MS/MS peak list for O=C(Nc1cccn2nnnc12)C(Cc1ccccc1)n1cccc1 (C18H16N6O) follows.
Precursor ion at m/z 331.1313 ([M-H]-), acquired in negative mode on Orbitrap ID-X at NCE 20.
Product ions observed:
- intense [> 30 %]: 133.0271, 236.0812, 106.0402, 66.0342 [C4H4N-]
- moderate [5–30 %]: 193.0756 [C13H9N2-], 303.1231, 331.1292 [C18H15N6O-], 105.0324, 134.0349, 264.0874 [C14H10N5O-], 41.9980 [CNO-]
- faint [≤ 5 %]: 260.1173
